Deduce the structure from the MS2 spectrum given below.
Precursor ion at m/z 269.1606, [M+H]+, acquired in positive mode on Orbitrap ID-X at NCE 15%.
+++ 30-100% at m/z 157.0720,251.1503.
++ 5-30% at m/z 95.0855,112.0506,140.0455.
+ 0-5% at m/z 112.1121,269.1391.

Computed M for [M+H]+: 269.1606 - 1.0073 = 268.1533
There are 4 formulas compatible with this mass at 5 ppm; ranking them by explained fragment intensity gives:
C12H20N4O3 -0.8 ppm, 100%
C7H21ClN8O +2.4 ppm, 46%
C10H22F2N4S 0.0 ppm, 6%
C11H24O7 +4.2 ppm, 0%
Formula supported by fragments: C12H20N4O3, -0.8 ppm, RDBE 5.
Sub-formulas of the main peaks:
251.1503 C12H19N4O2+, loss of water (H2O)
157.0720 C5H9N4O2+, loss of C7H12O
140.0455 C5H6N3O2+, loss of C7H15NO
112.0506 C4H6N3O+, loss of C8H15NO2
95.0855 C7H11+, loss of C5H10N4O3
For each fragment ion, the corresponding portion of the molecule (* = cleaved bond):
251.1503 *C1(CNC(=O)Cn2ncn(C)c2=O)CCCCC1
157.0720 *NC(=O)Cn1ncn(C)c1=O
140.0455 *C(=O)Cn1ncn(C)c1=O
112.0506 *Cn1ncn(C)c1=O
So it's C1CCCC(O)(CNC(=O)Cn2ncn(C)c2=O)C1, which fits C12H20N4O3.
